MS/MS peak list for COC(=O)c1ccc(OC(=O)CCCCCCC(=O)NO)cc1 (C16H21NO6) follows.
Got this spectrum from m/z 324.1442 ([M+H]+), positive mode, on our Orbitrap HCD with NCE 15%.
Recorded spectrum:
55.0542 (4) (C4H7+); 83.0854 (7) (C6H11+); 121.0284 (4) (C7H5O2+); 139.0754 (8) (C8H11O2+); 154.0863 (5) (C8H12NO2+); 157.0861 (6) (C8H13O3+); 172.0970 (100) (C8H14NO3+); 190.1077 (10) (C8H16NO4+)
